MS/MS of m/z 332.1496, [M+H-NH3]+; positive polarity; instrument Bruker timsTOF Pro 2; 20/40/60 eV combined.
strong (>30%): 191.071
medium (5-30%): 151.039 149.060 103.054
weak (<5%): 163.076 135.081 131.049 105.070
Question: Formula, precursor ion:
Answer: C18H22NO5+
Question: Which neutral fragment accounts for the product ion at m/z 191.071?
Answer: C7H11NO2
Question: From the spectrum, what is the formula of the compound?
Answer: C18H24N2O5
Question: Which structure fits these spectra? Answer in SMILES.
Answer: c1(C(=O)N2CCCC2(COC)C(N)=O)ccc(OC2CC2)cc1OC
